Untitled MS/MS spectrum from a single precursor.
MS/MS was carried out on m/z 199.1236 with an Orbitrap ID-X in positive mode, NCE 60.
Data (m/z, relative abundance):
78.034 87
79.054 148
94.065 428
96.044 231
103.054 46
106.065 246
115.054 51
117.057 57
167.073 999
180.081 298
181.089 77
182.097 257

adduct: [M+H]+
neutral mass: 198.1157
precursor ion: C13H15N2+
fragments: 182.097 C13H12N+, 181.089 C13H11N+, 106.065 C7H8N+, 103.054 C8H7+, 94.065 C6H8N+, 79.054 C6H7+, 78.034 C5H4N+
neutral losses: H3N (ammonia) to 182.097
formula: C13H14N2
rdbe: 8
class: Amines
groups: primary amine, benzene ring, pyridine
name: Lanicemine
smiles: NC(Cc1ccccn1)c1ccccc1
